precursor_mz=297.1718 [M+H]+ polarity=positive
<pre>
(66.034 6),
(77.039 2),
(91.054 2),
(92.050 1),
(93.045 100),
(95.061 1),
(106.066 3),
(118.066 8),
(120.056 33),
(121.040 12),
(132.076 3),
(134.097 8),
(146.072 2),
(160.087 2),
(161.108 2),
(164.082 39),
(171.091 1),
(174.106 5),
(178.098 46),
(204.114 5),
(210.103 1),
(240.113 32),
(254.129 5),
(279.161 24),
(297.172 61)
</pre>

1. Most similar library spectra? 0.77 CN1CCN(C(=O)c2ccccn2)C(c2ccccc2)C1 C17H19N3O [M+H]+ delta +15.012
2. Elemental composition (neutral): C17H20N4O
3. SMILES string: CC1CN(c2ccccc2)CCN1C(=O)c1cc(N)ccn1
4. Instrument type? Bruker timsTOF Pro 2
5. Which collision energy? 20/40/60 eV combined
6. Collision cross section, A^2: 170.7
